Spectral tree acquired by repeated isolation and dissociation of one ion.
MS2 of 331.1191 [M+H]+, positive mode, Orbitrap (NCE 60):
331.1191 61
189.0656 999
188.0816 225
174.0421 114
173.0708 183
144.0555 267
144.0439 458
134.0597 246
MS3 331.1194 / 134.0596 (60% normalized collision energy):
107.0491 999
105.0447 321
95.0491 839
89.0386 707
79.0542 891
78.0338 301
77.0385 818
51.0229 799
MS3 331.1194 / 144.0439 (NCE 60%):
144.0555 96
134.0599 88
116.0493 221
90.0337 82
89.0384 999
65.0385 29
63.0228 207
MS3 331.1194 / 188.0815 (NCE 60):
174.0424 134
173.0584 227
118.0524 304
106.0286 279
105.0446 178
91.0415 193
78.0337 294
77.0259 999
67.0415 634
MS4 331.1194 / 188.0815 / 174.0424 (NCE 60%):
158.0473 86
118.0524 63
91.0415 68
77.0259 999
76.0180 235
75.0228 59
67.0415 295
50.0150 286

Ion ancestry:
C19H15N4O2+, minus C11H7N3O gives C8H8NO+
C19H15N4O2+, minus C10H9N3O gives C9H6NO+
C19H15N4O2+, minus C9H5NO gives C10H10N3O+
FORMULA: C19H14N4O2
SMILES: c1ccc(-c2nc(-c3ccc4oc(CC)nc4c3)no2)c2cc[nH]c12
NAME: 2-ethyl-5-[5-(1H-indol-4-yl)-1,2,4-oxadiazol-3-yl]-1,3-benzoxazole
